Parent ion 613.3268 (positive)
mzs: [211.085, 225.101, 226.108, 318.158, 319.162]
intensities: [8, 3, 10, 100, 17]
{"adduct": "[2M+Na]+", "formula": "C18H21N3O", "precursor_ion": "C36H42N6NaO2+", "rdbe": "10", "smiles": "CN(Cc1ccccn1)C1CCCN(c2ccccc2)C1=O", "instrument": "Bruker timsTOF Pro 2", "collision_energy": "60 eV", "ccs": "236.0"}
